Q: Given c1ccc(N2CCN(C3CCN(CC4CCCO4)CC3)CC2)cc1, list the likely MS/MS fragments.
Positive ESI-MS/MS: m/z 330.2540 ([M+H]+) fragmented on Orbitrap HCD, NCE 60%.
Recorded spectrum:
43.018  30 | 44.049  12 | 55.054  20 | 57.070  8 | 67.054  15 | 70.065  30 | 84.080  36 | 85.064  25 | 98.096  50 | 114.091  24 | 124.112  54 | 168.138  100
